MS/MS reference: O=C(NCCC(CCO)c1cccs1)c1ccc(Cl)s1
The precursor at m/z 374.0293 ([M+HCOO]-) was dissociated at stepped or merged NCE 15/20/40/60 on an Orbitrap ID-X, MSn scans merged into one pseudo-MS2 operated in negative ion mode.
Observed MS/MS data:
[41.9983:58], [44.9977:23], [80.9804:43], [116.9570:71], [210.0586:24], [328.0228:100]
